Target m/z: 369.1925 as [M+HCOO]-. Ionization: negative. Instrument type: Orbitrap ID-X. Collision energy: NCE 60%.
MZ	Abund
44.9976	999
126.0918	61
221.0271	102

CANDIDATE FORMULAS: C15H29FO6 (-1.6 ppm), C14H24F4N4 (+1.8 ppm), C19H24N4O (-2.2 ppm), C16H30F2O2S (+2.6 ppm), C16H33FOS2 (-4.3 ppm); 12 CHNOPSFCl formulas within 5 ppm
FORMULA: C19H24N4O
FRAGMENTS: 126.0918 C7H12NO-
GROUPS: amide, benzene ring, pyrazole
SMILES: Cc1nn(-c2ccccc2)c(C)c1C=NNC(=O)C1CCCCC1
